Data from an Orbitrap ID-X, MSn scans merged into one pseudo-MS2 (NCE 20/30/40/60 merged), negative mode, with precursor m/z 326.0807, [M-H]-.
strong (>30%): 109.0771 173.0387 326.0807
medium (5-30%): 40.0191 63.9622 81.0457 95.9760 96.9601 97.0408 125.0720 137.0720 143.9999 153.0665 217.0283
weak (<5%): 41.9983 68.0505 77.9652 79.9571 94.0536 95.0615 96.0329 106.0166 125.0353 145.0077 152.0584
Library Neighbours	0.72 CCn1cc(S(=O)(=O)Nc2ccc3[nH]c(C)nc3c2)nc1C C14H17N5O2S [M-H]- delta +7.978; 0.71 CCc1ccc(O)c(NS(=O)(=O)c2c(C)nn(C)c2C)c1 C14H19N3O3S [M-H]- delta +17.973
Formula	C13H17N3O5S
Fragments	173.0387 C6H9N2O2S-, 153.0665 C7H9N2O2-, 109.0771 C6H9N2-
Smiles	CCN1C=C(C(=O)OCc2c(C)noc2C)C(C)=NS1(=O)=O
Name	(3,5-DIMETHYL-4-ISOXAZOLYL)METHYL 2-ETHYL-5-METHYL-2H-1,2,6-THIADIAZINE-4-CARBOXYLATE 1,1-DIOXIDE
